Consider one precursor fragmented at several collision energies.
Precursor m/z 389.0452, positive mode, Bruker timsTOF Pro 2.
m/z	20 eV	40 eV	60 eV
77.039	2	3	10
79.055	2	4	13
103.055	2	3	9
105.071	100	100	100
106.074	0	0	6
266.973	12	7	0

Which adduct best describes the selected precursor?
[M+H]+
Top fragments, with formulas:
266.973 C11H5Cl2N2O2+, 105.071 C8H9+, 79.055 C6H7+
Molecular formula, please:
C19H14Cl2N2O3
Output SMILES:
c1(-n2ncc(Cl)c(Cl)c2=O)ccccc1C(=O)OCc1cccc(C)c1
